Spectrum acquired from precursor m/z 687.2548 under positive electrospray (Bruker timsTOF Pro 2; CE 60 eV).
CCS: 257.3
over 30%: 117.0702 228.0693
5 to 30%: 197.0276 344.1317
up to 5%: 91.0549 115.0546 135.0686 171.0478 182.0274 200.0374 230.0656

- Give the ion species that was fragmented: [2M+H]+
- What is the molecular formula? C19H21NO3S
- Best-matching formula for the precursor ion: C38H43N2O6S2+
- Note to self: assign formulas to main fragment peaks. 344.1317 C19H22NO3S+; 228.0693 C10H14NO3S+; 200.0374 C8H10NO3S+; 197.0276 C9H9O3S+; 182.0274 C8H8NO2S+; 117.0702 C9H9+; 115.0546 C9H7+
- Any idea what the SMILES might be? CCS(=O)(=O)c1cccc(C(=O)N(C)C2Cc3ccccc3C2)c1
